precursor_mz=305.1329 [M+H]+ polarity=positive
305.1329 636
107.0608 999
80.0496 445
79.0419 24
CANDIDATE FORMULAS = C13H21FN2O3S (-0.2 ppm), C11H23F2O5P (+1.7 ppm), C16H20N2O2S (+3.5 ppm), C11H20F4N2OS (+7.8 ppm); 45 CHNOPSFCl formulas within 10 ppm
FORMULA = C16H20N2O2S
FRAGMENTS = 107.0608 C6H7N2+, 80.0496 C5H6N+
RDBE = 8
SMILES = CC(C)(C)c1ccc(S(=O)(=O)NCc2ccncc2)cc1
INSTRUMENT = Bruker timsTOF Pro 2
COLLISION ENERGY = stepped 20/40/60 eV
CCS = 185.3
